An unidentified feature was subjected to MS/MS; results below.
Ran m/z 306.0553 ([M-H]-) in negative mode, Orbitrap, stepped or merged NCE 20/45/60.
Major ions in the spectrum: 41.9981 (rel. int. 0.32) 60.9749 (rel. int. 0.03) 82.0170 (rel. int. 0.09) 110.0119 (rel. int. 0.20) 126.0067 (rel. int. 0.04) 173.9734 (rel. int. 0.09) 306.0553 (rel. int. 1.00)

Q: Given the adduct [M-H]-, what is the neutral mass? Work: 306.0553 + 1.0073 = 307.0626 Da.
Note: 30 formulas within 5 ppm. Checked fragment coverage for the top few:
C13H13N3O4S -0.3 ppm, 100%
C8H14ClN7O2S +2.5 ppm, 89%
C10H11F2N3O6 +3.2 ppm, 96%
C10H14FN3O5S -4.0 ppm, 100%
Parsimony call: C13H13N3O4S (-0.3 ppm, RDBE 9) beats C10H14FN3O5S, which covers the fragments equally but needs more heteroatom kinds.
Candidate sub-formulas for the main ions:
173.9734 C4H2N2O4S-, loss of C9H10N
110.0119 C4H2N2O2-, loss of C9H10NO2S
82.0170 C3H2N2O-, loss of C10H10NO3S
41.9981 CNO-, loss of C12H12N2O3S; cyanate
Substructure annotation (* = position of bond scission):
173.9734 *S(=O)(=O)c1c[nH]c(=O)[nH]c1=O
110.0119 *c1c[nH]c(=O)[nH]c1=O
The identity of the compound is O=c1[nH]cc(S(=O)(=O)N2CCc3ccccc3C2)c(=O)[nH]1, formula C13H13N3O4S.
